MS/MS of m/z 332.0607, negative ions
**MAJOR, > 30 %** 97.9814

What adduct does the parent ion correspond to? [M-H]-. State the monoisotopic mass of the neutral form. 333.0671. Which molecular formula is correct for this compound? C16H15NO5S. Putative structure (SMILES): c1(C(=O)NC(C(=O)O)c2ccc3c(c2)CCO3)cc(OC)cs1. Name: 2-(2,3-dihydro-1-benzofuran-5-yl)-2-[(4-methoxythiophen-2-yl)formamido]acetic acid. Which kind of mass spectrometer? Bruker timsTOF Pro 2. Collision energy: 40 eV. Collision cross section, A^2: 266.2.
